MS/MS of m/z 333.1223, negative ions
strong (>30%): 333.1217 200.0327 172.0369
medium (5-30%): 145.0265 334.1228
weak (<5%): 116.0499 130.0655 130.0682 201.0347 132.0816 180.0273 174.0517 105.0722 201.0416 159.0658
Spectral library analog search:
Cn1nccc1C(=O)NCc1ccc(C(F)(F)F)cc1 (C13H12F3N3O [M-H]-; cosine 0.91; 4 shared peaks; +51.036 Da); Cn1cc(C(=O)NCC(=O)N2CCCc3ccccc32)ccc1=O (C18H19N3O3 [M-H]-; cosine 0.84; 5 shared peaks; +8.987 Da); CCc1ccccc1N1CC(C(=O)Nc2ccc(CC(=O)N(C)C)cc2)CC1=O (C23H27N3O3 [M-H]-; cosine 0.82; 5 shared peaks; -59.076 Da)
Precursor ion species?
[M-H]-
Formula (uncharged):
C18H17F3N2O
Ion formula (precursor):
C18H16F3N2O-
Resolved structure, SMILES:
O=C(NCc1cccc(C(F)(F)F)c1)N1CCc2ccccc2C1
Instrument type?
Bruker timsTOF Pro 2
Which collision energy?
stepped 20/40/60 eV
CCS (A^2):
180.0
